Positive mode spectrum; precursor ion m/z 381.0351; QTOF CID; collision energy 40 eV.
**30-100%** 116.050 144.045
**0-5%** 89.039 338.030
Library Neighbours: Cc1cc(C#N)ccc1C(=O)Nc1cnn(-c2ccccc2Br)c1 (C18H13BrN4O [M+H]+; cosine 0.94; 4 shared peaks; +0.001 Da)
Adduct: [M+H]+
Formula: C18H13BrN4O
Fragments: 144.045 C9H6NO+, 116.050 C8H6N+, 89.039 C7H5+
Smiles: N#CCc1cccc(C(=O)Nc2cnn(-c3ccccc3Br)c2)c1
